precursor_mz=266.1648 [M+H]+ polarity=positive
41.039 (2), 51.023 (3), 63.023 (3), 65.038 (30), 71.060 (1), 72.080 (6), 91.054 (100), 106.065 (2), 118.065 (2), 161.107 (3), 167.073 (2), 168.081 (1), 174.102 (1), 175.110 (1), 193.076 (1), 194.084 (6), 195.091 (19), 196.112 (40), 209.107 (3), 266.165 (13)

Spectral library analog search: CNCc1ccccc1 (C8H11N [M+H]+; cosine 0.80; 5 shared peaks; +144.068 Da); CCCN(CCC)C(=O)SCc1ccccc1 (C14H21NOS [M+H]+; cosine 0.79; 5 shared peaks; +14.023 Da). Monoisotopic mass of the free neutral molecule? 265.1579. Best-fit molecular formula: C17H19N3. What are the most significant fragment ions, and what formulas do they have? 196.112 C14H14N+, 91.054 C7H7+, 51.023 C4H3+. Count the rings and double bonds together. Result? 10. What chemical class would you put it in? Phenylmethylamines. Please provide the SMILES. c1ccc(CN(CC2=NCCN2)c2ccccc2)cc1. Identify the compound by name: antazoline. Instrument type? Orbitrap ID-X, MSn scans merged into one pseudo-MS2. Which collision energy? NCE 20/30/40/60 merged.
